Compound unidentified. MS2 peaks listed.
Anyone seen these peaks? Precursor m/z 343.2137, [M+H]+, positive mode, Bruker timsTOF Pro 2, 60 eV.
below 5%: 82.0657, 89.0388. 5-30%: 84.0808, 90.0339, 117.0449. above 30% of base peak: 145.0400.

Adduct [M+H]+ -> M = 343.2137 - 1.0073 = 342.2064 Da
33 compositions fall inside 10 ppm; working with C19H26N4O2 (+2.5 ppm; RDBE 9).
Subformula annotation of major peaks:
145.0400 C8H5N2O+, loss of C11H22N2O
117.0449 C7H5N2+, loss of C12H22N2O2
90.0339 C6H4N+, loss of C13H23N3O2
84.0808 C5H10N+, loss of C14H17N3O2; tetrahydropyridinium (piperidine type)
Candidate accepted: CCC(CC)C(=O)N1CCC(NC(=O)c2n[nH]c3ccccc23)CC1, C19H26N4O2.
